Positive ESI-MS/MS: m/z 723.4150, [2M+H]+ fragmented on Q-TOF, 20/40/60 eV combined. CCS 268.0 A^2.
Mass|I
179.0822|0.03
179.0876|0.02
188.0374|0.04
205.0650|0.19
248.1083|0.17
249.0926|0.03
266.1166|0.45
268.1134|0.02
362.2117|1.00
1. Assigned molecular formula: C16H31N3O4S
2. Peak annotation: 266.1166 C9H20N3O4S+, 188.0374 C7H10NO3S+
3. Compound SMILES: NS(=O)(=O)CC1CCN(C(=O)NCCOC2CCCCCC2)CC1
4. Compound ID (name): N-[2-(cycloheptyloxy)ethyl]-4-(sulfamoylmethyl)piperidine-1-carboxamide
